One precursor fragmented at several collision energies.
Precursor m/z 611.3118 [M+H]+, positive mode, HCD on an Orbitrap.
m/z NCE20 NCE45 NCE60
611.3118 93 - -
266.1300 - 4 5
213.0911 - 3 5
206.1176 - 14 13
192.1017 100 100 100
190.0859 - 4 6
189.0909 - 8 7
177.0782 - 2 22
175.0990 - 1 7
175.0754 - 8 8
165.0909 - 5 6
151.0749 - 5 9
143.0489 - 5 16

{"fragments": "206.1176 C12H16NO2+; 192.1017 C11H14NO2+; 177.0782 C10H11NO2+; 143.0489 C10H7O+", "formula": "C37H42N2O6", "smiles": "CN1CCc2cc(OC)c(O)cc2C1Cc1ccc(O)c(Oc2ccc(CC3c4cc(OC)c(OC)cc4CCN3C)cc2)c1", "name": "Daurisoline", "reported_from": "Menispermum dauricum, Huberantha nitidissima"}
